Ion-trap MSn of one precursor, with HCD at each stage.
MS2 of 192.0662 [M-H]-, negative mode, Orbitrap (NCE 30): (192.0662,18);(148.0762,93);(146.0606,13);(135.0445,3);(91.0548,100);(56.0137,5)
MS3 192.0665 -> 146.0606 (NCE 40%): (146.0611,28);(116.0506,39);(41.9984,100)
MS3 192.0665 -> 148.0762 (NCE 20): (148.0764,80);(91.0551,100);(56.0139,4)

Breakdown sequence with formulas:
C10H10NO3- -(CH2O2)-> C9H8NO-
C10H10NO3- -(CO2)-> C9H10NO-
{"formula": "C10H11NO3", "smiles": "Cc1ccc(C(=O)NCC(=O)O)cc1", "name": "4-Methylhippuric acid"}
